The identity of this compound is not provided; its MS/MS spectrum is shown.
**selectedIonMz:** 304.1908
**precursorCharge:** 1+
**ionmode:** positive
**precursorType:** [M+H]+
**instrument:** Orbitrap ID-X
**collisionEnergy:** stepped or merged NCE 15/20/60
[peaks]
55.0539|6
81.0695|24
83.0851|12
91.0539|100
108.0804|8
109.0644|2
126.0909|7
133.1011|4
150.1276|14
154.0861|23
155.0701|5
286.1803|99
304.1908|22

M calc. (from [M+H]+): 304.1908 - 1.0073 = 303.1835 Da
With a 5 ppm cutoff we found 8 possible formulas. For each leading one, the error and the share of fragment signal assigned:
C18H25NO3 +0.3 ppm, 100%
C11H25N7OS -2.0 ppm, 100%
C15H26FNO4 -3.5 ppm, 66%
C12H26N5O2P +3.7 ppm, 66%
Candidate C18H25NO3 preferred (+0.3 ppm, RDBE 7); candidates such as C11H25N7OS achieve the same coverage only with more heteroatom kinds.
Candidate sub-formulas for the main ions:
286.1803 C18H24NO2+, loss of water (H2O)
154.0861 C8H12NO2+, loss of C10H14O
150.1276 C10H16N+, loss of C8H10O3
126.0909 C7H12NO+, loss of C11H14O2
108.0804 C7H10N+, loss of C11H16O3
91.0539 C7H7+, loss of C11H19NO3; benzyl/tropylium
83.0851 C6H11+, loss of C12H15NO3
81.0695 C6H9+, loss of C12H17NO3
55.0539 C4H7+, loss of C14H19NO3
The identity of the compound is c1(CCC(C)NC(=O)C2CCCCC2C(=O)O)ccccc1, formula C18H25NO3.
Some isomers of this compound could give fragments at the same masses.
